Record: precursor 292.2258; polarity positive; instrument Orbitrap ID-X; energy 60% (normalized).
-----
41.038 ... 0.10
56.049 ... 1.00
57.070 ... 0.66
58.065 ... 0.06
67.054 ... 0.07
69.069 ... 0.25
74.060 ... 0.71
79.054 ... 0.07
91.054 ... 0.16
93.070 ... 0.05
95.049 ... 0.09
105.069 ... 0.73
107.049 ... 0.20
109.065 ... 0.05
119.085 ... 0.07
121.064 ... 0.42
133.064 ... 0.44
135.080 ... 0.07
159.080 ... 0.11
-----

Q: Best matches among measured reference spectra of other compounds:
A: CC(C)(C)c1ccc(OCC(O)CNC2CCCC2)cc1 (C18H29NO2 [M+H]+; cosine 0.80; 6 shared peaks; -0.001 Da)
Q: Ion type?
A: [M+H]+
Q: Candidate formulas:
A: C11H26FN7O (+0.8 ppm), C16H28F3N (+3.9 ppm), C18H29NO2 (-4.5 ppm); 5 CHNOPSFCl formulas within 5 ppm
Q: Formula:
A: C18H29NO2
Q: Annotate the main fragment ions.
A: 133.064 C9H9O+; 105.069 C8H9+; 74.060 C3H8NO+; 57.070 C4H9+; 56.049 C3H6N+
Q: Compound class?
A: Benzenoids / Phenol ethers
Q: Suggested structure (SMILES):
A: C1CCC(c2ccccc2OCC(O)CNC(C)(C)C)C1
Q: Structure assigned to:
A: penbutolol
